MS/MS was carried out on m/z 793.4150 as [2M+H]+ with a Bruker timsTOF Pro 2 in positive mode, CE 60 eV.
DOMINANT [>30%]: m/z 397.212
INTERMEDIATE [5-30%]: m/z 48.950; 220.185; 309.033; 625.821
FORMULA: C21H27F3N2O2
PRECURSOR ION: C42H55F6N4O4+
RDBE: 8
GROUPS: urea, benzene ring, pyrrolidine, trifluoromethyl
SMILES: O=C(NCC1(c2cccc(C(F)(F)F)c2)CCOCC1)N1CCC2(CCC2)C1
